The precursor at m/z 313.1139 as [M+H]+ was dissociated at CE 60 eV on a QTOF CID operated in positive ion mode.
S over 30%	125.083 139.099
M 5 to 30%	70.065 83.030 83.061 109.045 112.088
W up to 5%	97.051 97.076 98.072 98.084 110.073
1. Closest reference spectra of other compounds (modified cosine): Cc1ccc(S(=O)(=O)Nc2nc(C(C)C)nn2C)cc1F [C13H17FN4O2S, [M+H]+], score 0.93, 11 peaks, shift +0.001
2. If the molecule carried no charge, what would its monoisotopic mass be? 312.1056
3. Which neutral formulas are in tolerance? C13H17FN4O2S (+3.2 ppm), C16H19F2O2P (-7.8 ppm), C7H18Cl2N10 (-8.6 ppm); 53 CHNOPSFCl formulas within 10 ppm
4. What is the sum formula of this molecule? C13H17FN4O2S
5. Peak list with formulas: 112.088 C5H10N3+; 109.045 C7H6F+
6. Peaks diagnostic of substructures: 109.045 = fluorobenzyl
7. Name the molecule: 4-fluoro-3-methyl-N-[1-methyl-3-(propan-2-yl)-1H-1,2,4-triazol-5-yl]benzene-1-sulfonamide
8. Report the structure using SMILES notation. Cc1cc(S(=O)(=O)Nc2nc(C(C)C)nn2C)ccc1F
